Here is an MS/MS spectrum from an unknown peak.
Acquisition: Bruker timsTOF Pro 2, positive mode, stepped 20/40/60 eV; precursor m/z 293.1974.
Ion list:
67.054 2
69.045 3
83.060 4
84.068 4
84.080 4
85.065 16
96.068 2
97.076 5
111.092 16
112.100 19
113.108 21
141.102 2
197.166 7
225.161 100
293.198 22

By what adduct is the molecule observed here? [M+H]+. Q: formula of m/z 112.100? C6H12N2+. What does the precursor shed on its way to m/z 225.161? C3H4N2. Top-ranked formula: C15H24N4O2. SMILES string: CCN1CCN(C(=O)C2CCCCO2)CC1c1ncc[nH]1.
